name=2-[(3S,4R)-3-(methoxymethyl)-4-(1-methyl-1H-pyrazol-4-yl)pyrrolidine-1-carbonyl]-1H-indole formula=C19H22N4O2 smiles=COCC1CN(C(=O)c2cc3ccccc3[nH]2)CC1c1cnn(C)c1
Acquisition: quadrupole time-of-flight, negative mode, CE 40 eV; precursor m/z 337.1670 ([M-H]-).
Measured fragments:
**medium** 115.0427 [C8H5N-] / 143.0375 / 144.0451 [C9H6NO-] / 159.0555 [C9H7N2O-] / 170.0599 [C11H8NO-] / 171.0565 [C10H7N2O-] / 185.0728 [C11H9N2O-] / 197.0715 [C12H9N2O-] / 305.1419 [C18H17N4O-]
**tall** 116.0509 [C8H6N-] / 337.1667 [C19H21N4O2-]
Collision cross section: 186.8
